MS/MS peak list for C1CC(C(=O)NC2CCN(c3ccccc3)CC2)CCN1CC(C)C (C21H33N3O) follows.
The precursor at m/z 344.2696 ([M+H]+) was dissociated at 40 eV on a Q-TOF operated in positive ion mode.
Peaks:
strong (>30%): 168.1391
medium (5-30%): 84.0811 112.0765 140.1440 160.1128 344.2694
weak (<5%): 94.0659 106.0659 132.0815 150.1286 158.0968
CCS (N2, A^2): 196.4
